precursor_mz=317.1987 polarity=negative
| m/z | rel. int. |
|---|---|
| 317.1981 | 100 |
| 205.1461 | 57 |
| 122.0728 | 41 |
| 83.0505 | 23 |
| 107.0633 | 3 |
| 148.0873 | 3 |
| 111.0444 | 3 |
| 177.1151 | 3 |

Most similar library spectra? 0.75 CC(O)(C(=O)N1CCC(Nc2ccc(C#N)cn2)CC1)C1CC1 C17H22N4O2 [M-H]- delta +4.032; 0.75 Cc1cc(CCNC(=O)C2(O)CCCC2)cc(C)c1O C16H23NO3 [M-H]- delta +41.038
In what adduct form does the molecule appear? [M-H]-
Formula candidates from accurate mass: C17H26N4O2 (+1.3 ppm), C15H31N2O3P (-3.9 ppm), C12H26F4N4O (+5.3 ppm), C10H23FN10O (+6.1 ppm); 14 CHNOPSFCl formulas within 10 ppm
What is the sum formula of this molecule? C17H26N4O2
Annotate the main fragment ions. 205.1461 C11H17N4-; 148.0873 C8H10N3-; 122.0728 C6H8N3-; 107.0633 C6H7N2-; 83.0505 C5H7O-
What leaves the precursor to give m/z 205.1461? C6H8O2
How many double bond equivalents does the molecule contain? 7
What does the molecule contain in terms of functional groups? amide, alcohol, piperidine, pyrimidine
Identity: 2-cyclopropyl-N-[1-(2,6-dimethylpyrimidin-4-yl)piperidin-4-yl]-2-hydroxypropanamide
Structural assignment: Cc1cc(N2CCC(NC(=O)C(C)(O)C3CC3)CC2)nc(C)n1
Instrument: Bruker timsTOF Pro 2
Collision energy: stepped 20/40/60 eV
CCS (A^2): 187.7
